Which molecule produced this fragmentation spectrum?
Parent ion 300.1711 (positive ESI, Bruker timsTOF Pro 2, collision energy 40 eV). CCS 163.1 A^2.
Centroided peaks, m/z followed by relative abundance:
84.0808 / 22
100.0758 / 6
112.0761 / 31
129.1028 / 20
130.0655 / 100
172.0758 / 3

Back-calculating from [M+H]+, 300.1711 - 1.0073 yields a neutral mass of 299.1638 Da.
23 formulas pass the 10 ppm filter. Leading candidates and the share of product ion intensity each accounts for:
C8H23FN7O2P +1.1 ppm, 98%
C17H21N3O2 +1.5 ppm, 100%
C10H18FN9O +6.6 ppm, 100%
Tie-break: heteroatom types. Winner C17H21N3O2 (+1.5 ppm, RDBE 9); runner-up C10H18FN9O needs more element kinds.
Fragments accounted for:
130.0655 C9H8N+, loss of C8H14N2O2; indolylmethyl (quinolinium)
129.1028 C6H13N2O+, loss of C11H9NO
112.0761 C6H10NO+, loss of C11H12N2O
100.0758 C5H10NO+, loss of C12H12N2O
84.0808 C5H10N+, loss of C12H12N2O2; tetrahydropyridinium (piperidine type)
This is 1-[3-(1H-indol-3-yl)propanoyl]piperidine-3-carboxamide (C17H21N3O2): NC(=O)C1CCCN(C(=O)CCc2c[nH]c3ccccc23)C1
